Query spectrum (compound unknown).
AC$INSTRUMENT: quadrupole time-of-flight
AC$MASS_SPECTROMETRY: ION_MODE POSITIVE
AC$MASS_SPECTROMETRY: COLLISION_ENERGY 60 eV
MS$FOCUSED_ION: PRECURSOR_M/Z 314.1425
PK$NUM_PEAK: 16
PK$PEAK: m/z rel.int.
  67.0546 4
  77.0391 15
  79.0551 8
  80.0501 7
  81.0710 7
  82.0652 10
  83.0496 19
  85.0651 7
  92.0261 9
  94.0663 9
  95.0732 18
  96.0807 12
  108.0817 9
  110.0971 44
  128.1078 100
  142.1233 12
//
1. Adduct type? [M+H]+
2. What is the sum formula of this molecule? C15H23NO4S
3. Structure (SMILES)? COc1cccc(S(=O)(=O)CCN2CCC(CO)CC2)c1
4. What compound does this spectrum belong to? {1-[2-(3-methoxybenzenesulfonyl)ethyl]piperidin-4-yl}methanol
